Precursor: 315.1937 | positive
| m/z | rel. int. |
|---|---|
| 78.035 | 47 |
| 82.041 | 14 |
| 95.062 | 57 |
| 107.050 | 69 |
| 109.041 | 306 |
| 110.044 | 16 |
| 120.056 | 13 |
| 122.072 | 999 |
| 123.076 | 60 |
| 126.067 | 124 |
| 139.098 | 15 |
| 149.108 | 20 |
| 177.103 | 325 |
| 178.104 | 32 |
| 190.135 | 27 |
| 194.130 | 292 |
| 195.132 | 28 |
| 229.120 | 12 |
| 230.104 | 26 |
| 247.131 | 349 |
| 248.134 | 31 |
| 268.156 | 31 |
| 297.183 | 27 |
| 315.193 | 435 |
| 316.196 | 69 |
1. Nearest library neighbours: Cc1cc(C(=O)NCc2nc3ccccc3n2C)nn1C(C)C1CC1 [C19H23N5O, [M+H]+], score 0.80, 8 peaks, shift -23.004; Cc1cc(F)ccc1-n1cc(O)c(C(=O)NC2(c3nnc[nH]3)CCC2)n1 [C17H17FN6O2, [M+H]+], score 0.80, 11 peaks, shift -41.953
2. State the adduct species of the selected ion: [M+H]+
3. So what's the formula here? C16H22N6O
4. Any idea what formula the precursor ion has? C16H23N6O+
5. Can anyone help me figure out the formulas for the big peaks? 247.131 C11H15N6O+, 194.130 C10H16N3O+, 177.103 C10H13N2O+, 126.067 C5H8N3O+, 122.072 C6H8N3+, 109.041 C5H5N2O+, 78.035 C5H4N+
6. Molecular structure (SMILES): C(C)(C1CC1)n1nc(C(=O)NC2(c3nnc[nH]3)CCC2)cc1C
7. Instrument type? Bruker timsTOF Pro 2
8. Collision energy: stepped 20/40/60 eV
9. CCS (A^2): 179.8
